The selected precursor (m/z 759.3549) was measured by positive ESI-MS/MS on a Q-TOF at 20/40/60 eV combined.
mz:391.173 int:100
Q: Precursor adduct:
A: [2M+Na]+
Q: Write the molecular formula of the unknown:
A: C18H23F3N4O
